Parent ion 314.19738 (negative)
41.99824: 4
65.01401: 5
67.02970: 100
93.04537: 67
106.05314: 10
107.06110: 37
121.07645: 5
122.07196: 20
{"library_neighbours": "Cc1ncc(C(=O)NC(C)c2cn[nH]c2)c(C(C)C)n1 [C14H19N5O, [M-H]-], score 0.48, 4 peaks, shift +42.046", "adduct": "[M-H]-", "neutral_mass": "315.2059", "formula": "C17H25N5O", "smiles": "OC1CC(Cn2cccn2)CC1NCc1cc(C2CCC2)[nH]n1", "name": "rac-(1R,2R)-2-{[(5-cyclobutyl-1H-pyrazol-3-yl)methyl]amino}-4-[(1H-pyrazol-1-yl)methyl]cyclopentan-1-ol", "instrument": "Orbitrap ID-X", "collision_energy": "NCE 60"}
